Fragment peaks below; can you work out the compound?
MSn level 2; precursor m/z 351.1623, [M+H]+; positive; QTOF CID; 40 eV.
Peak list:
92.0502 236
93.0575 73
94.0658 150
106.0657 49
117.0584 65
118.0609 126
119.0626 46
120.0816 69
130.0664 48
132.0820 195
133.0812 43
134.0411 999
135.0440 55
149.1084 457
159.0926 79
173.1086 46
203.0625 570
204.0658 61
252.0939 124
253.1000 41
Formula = C20H19FN4O
Smiles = N#Cc1ccc(F)c(CNC2CC(=O)N(C3CC3)C2c2cccnc2)c1
